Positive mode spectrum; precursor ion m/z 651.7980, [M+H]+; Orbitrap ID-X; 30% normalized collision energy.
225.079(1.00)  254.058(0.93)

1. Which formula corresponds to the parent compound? C15H12I3NO4
2. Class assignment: Amino acids, peptides, and analogues
3. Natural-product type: Amino acids and Peptides > Small peptides
4. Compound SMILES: NC(Cc1cc(I)c(Oc2ccc(O)c(I)c2)c(I)c1)C(=O)O
5. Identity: liothyronine
6. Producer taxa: Homo sapiens
